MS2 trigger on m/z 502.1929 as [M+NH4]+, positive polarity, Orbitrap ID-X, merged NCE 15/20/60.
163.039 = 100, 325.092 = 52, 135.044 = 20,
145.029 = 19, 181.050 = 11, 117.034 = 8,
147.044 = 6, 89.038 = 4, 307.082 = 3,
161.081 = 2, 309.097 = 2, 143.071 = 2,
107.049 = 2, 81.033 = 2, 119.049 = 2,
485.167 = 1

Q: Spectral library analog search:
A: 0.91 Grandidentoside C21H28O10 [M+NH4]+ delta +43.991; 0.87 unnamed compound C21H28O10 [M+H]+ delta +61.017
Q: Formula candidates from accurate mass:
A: C22H28O12 (+2.1 ppm), C23H36Cl2F2S2 (-2.6 ppm), C30H26FO3P (-2.7 ppm), C19H23ClF6N6 (+2.9 ppm); 182 CHNOPSFCl formulas within 5 ppm
Q: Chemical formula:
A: C22H28O12
Q: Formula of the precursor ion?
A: C22H32NO12+
Q: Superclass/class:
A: Hydroxycinnamic acids and derivatives
Q: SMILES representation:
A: Oc1ccc(C=CC(=O)OCC2OC(OCC(C)C3(O)COC(=O)C3)C(O)C(O)C2O)cc1O
